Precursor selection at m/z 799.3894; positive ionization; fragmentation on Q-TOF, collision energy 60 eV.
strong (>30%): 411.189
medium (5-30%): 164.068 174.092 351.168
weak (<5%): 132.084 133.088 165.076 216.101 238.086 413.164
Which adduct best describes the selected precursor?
[2M+Na]+
What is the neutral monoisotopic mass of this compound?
388.1998
What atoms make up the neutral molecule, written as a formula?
C21H28N2O5
Which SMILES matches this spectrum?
C1(CC(=O)N2CCC(C(OC)C(=O)O)CC2)c2ccccc2CCN1C(C)=O
